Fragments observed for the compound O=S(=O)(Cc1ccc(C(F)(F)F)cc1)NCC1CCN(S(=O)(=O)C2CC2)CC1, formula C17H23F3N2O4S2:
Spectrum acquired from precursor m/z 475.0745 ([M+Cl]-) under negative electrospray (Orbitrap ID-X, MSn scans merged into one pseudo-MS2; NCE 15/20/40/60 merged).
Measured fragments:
- Major (above 30% of base peak): 63.962 [O2S-],64.970 [HO2S-],111.093 [C6H11N2-],175.054 [C6H11N2O2S-],439.098 [C17H22F3N2O4S2-]
- Moderate (5-30%): 91.981 [CH2NO2S-],105.001 [C3H5O2S-],238.015
- Minor (below 5%): 47.967 [OS-],78.973 [HNO2S-],120.012 [C3H6NO2S-],145.027 [C7H4F3-],159.042 [C8H6F3-],217.101 [C9H17N2O2S-],475.074
